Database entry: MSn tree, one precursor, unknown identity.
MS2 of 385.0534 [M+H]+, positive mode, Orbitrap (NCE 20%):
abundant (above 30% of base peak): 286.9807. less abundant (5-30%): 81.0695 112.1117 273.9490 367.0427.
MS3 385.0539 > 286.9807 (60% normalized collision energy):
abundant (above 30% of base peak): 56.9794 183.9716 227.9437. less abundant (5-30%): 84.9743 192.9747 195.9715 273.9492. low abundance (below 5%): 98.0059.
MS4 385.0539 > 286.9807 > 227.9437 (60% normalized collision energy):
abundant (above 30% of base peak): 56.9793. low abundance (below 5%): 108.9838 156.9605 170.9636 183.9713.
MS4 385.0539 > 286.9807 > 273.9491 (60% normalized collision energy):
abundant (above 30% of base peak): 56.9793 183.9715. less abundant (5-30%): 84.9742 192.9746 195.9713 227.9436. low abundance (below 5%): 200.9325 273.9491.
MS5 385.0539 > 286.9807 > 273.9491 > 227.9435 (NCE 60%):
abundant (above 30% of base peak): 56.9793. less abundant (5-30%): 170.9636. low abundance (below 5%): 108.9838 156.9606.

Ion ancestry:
C17H19Cl2N2O2S+ -(C6H10O)-> C11H9Cl2N2OS+ -(C2H5NO)-> C9H4Cl2NS+
formula: C17H18Cl2N2O2S
smiles: CN(CC1(O)CCCC1)C(=O)c1csc(-c2ccc(Cl)cc2Cl)n1
